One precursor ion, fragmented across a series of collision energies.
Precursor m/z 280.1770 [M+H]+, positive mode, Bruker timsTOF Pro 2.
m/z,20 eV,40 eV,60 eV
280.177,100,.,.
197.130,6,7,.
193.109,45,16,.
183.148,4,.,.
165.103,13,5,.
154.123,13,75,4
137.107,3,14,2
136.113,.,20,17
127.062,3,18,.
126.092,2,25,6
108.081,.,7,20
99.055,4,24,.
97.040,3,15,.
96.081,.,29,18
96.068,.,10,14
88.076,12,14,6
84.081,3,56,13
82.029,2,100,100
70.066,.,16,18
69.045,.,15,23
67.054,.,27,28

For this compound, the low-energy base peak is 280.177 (C13H22N5O2+) and the high-energy base peak is 82.029 (C4H4NO+).
1. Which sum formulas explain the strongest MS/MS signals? 193.109 C9H13N4O+; 165.103 C9H13N2O+; 154.123 C9H16NO+; 137.107 C8H13N2+; 136.113 C9H14N+; 127.062 C4H7N4O+; 126.092 C7H12NO+; 108.081 C7H10N+
2. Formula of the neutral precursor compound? C13H21N5O2
3. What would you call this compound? N-[(1R,2S)-2-(3-hydroxypyrrolidin-1-yl)cyclopentyl]-1-methyl-1H-1,2,3-triazole-5-carboxamide
4. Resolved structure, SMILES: c1nnn(C)c1C(=O)NC1CCCC1N1CCC(O)C1
